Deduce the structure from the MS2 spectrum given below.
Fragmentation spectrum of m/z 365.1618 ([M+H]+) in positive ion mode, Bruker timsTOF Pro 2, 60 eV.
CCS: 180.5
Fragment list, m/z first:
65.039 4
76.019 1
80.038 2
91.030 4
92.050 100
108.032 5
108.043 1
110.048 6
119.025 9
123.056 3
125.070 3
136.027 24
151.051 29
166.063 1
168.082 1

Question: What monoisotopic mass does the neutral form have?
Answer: 364.1535
Question: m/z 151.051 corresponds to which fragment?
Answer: C7H7N2O2+
Question: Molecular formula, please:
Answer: C20H20N4O3
Question: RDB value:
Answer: 13
Question: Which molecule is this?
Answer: 3-(6-methoxypyridin-3-yl)-1-({4-[(pyridin-3-yl)methoxy]phenyl}methyl)urea
Question: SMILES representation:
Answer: c1cc(NC(=O)NCc2ccc(OCc3cccnc3)cc2)cnc1OC
